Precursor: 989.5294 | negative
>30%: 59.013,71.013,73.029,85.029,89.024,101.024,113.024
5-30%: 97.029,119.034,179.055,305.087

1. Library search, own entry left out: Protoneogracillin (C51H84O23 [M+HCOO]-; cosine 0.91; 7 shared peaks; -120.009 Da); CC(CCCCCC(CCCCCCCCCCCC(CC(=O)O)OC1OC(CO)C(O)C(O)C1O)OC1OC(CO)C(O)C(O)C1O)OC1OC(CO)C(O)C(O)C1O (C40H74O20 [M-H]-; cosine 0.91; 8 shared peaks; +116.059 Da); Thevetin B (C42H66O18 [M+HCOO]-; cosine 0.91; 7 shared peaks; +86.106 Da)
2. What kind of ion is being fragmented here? [M+HCOO]-
3. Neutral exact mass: 944.5345
4. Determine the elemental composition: C48H80O18
5. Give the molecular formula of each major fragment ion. 101.024 C4H5O3-; 71.013 C3H3O2-; 59.013 C2H3O2-
6. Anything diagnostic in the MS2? 113.024 = hexuronic-acid or hexose ring fragment; 59.013 = acetate or sugar cross-ring ion
7. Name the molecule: Nepasaikosaponin k
8. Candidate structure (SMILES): CC1OC(OC2C(COC3OC(CO)C(O)C(O)C3O)OC(OC3CCC4(C)C(CCC5(C)C4CC=C4C6CC(C)(C)CCC6(CO)C(O)CC45C)C3(C)CO)C(O)C2O)C(O)C(O)C1O
9. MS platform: Orbitrap ID-X
10. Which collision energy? stepped or merged NCE 15/20/30/60
